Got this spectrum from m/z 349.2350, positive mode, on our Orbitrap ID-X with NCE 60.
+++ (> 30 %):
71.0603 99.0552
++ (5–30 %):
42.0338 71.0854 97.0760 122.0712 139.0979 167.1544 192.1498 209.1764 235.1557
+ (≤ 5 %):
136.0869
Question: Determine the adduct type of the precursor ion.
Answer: [M+H]+
Question: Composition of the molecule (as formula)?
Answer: C17H28N6O2
Question: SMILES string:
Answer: CCCCCn1nc(C)c(C=NNC(=O)CC2NCCNC2=O)c1C
